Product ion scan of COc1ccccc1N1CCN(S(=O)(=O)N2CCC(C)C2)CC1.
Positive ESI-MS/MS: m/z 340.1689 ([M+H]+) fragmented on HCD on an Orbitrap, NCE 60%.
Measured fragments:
**strong (over 30%)** 150.091 [C9H12NO+]
**medium (5 to 30%)** 135.068 [C8H9NO+] 134.060 [C8H8NO+] 56.049 [C3H6N+]
**weak (up to 5%)** 191.118 [C11H15N2O+] 72.080 [C4H10N+]
